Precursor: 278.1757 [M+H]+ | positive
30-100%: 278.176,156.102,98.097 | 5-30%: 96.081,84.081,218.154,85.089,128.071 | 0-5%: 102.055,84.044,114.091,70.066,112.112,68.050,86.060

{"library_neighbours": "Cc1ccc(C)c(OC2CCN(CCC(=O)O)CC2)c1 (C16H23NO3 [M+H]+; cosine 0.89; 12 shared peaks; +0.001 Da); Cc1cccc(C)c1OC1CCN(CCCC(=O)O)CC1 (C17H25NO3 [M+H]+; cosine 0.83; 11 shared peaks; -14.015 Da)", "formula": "C16H23NO3", "fragments": "156.102 C8H14NO2+; 98.097 C6H12N+; 96.081 C6H10N+", "diagnostic_ions": "84.081 = tetrahydropyridinium (piperidine type)", "smiles": "Cc1cccc(C)c1OC1CCN(CCC(=O)O)CC1", "instrument": "Bruker timsTOF Pro 2", "collision_energy": "20/40/60 eV combined", "ccs": "168.4"}
